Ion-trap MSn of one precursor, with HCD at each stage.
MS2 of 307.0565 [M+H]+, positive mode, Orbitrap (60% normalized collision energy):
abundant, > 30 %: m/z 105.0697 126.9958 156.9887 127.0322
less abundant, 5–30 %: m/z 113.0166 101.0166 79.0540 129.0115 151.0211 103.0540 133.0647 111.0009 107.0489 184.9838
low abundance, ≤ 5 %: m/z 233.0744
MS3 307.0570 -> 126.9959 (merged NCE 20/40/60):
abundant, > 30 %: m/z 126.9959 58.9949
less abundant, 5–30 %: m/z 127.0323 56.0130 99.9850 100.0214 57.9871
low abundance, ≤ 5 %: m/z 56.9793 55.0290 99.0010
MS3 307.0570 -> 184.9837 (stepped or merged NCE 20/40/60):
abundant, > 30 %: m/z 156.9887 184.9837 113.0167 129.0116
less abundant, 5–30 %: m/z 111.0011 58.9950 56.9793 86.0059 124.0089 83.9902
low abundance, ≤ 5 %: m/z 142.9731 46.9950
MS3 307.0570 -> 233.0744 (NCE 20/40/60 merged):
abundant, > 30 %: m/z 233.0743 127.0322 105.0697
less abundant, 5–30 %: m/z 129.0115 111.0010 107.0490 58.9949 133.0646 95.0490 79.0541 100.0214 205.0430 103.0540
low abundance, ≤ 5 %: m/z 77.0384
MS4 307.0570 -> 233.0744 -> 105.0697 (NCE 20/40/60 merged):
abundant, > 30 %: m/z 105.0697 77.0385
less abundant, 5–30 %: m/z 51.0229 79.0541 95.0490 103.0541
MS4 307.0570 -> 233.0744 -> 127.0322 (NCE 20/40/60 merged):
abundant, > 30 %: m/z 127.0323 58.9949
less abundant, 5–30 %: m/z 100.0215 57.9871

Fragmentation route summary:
C14H15N2O2S2+ -(C10H12OS)-> C4H3N2OS+
C14H15N2O2S2+ -(C8H10O)-> C6H5N2OS2+
C14H15N2O2S2+ -(C2H2OS)-> C12H13N2OS+ -(C4H4N2OS)-> C8H9+
C14H15N2O2S2+ -(C2H2OS)-> C12H13N2OS+ -(C7H6O)-> C5H7N2S+
{"formula": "C14H14N2O2S2", "smiles": "CCOc1ccccc1C1SCC(=O)N1c1nccs1"}
